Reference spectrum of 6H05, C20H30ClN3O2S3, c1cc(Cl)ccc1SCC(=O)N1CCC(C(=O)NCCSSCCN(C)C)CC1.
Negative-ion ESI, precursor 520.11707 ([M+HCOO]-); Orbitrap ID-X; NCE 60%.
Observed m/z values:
large [> 30 %]: 142.97237 [C6H4ClS-], 44.99779. medium [5–30 %]: 127.08726 [C6H11N2O-], 182.96709 [C8H4ClOS-], 64.95209 [HS2-], 63.94420 [S2-], 94.98045, 103.03970. small [≤ 5 %]: 136.02594 [C4H10NS2-].
